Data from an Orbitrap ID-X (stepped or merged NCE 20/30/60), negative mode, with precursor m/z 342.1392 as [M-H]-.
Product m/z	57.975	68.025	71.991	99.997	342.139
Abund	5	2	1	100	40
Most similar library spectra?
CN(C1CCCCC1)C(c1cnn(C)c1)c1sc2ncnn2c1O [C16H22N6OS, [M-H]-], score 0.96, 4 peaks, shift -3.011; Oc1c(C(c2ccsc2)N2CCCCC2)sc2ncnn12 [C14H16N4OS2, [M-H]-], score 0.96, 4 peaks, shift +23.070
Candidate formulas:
C13H26FNO6S (0.0 ppm), C17H21N5OS (-0.6 ppm), C16H25NO5S (+3.3 ppm), C14H22FN5O2S (-3.9 ppm); 23 CHNOPSFCl formulas within 5 ppm
Chemical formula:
C17H21N5OS
Degree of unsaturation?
10
What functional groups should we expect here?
tertiary amine, benzene ring, piperazine, thiazole
Any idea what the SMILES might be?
CCN1CCN(C(c2ccccc2)c2sc3ncnn3c2O)CC1
